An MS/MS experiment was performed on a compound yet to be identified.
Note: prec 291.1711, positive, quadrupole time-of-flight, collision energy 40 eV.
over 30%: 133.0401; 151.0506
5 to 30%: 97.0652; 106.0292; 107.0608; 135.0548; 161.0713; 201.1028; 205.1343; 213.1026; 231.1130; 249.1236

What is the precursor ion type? [M+H]+. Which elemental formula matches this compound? C16H22N2O3. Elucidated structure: CC(C)OC(=O)c1cccnc1N1CCC2(CCOC2)C1. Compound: propan-2-yl 2-{2-oxa-7-azaspiro[4.4]nonan-7-yl}pyridine-3-carboxylate.
